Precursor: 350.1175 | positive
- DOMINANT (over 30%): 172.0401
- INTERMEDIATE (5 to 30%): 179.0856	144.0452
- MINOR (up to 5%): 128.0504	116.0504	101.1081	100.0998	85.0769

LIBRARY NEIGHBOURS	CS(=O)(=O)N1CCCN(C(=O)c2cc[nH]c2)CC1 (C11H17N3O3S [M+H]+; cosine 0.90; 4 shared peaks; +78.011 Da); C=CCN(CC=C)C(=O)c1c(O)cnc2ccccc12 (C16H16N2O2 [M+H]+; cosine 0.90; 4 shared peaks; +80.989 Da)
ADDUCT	[M+H]+
NEUTRAL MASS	349.1096
FORMULA	C16H19N3O4S
FRAGMENTS	172.0401 C10H6NO2+; 144.0452 C9H6NO+; 116.0504 C8H6N+; 101.1081 C5H13N2+
SMILES	CC1CN(C(=O)c2c[nH]c3ccccc3c2=O)CCN1S(C)(=O)=O
NAME	3-[(3S)-4-methanesulfonyl-3-methylpiperazine-1-carbonyl]-1,4-dihydroquinolin-4-one
INSTRUMENT	Bruker timsTOF Pro 2
COLLISION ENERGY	40 eV
CCS	174.9
